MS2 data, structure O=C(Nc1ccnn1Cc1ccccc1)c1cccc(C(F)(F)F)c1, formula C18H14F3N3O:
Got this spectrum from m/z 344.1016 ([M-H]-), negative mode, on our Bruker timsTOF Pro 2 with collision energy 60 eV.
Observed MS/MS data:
# BIG PEAKS (> 30 %)
108.020; 145.027; 252.038
# MID-SIZE PEAKS (5–30 %)
107.012; 213.028
# SMALL PEAKS (≤ 5 %)
65.014; 105.014; 125.021
